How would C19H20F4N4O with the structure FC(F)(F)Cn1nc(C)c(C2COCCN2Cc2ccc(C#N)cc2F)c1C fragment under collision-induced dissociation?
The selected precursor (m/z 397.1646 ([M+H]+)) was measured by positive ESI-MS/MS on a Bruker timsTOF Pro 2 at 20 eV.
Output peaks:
134.038 4 C8H5FN+
177.082 60 C10H10FN2+
205.094 41 C9H12F3N2+
221.088 4
221.092 8 C9H12F3N2O+
397.165 100 C19H21F4N4O+
